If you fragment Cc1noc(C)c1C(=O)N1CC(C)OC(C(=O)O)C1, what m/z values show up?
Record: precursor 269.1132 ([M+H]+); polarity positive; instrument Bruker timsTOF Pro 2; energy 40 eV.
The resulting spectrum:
82.029 100
97.029 2
124.040 47
